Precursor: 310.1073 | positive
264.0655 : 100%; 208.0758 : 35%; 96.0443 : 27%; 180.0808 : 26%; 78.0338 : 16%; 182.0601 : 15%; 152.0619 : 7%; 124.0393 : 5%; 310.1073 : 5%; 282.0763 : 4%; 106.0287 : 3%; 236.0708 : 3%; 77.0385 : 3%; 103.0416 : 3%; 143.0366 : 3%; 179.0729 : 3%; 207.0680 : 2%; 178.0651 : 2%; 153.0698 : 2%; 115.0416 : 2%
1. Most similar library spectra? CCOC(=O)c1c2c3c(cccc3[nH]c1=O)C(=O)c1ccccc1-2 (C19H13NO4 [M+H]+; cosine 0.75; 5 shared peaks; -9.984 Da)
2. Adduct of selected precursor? [M+H]+
3. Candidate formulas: C10H16F5NO4 (+0.2 ppm), C18H15NO4 (-0.3 ppm), C10H19N3O6S (+1.8 ppm), C11H21ClN3O3P (-2.9 ppm), C12H16N5O3P (+3.1 ppm); 26 CHNOPSFCl formulas within 5 ppm
4. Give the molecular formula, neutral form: C18H15NO4
5. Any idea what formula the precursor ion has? C18H16NO4+
6. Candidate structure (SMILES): CCOC(=O)c1cc(Oc2ccccc2)c2ccccn2c1=O
7. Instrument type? Orbitrap ID-X, MSn scans merged into one pseudo-MS2
8. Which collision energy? merged NCE 15/20/40/60
